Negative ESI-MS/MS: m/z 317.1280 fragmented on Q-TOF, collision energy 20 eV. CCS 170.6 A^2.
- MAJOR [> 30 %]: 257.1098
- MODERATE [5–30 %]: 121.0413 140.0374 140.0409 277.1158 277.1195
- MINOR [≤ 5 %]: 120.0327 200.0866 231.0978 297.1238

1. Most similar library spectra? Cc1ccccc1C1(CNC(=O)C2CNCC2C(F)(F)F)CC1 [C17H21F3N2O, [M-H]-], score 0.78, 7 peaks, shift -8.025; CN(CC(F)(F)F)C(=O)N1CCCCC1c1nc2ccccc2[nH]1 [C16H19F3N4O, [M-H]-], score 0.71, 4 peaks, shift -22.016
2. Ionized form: [M-H]-
3. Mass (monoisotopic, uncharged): 318.1355
4. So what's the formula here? C15H18F4N2O
5. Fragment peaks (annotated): 277.1158 C15H15F2N2O-, 257.1098 C15H14FN2O-, 140.0409 C6H5FN2O-
6. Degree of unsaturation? 6
7. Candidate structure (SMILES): Cc1cc(F)ccc1CCNC(=O)C1CNCC1C(F)(F)F
8. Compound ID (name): (3S,4S)-N-[2-(4-fluoro-2-methylphenyl)ethyl]-4-(trifluoromethyl)pyrrolidine-3-carboxamide
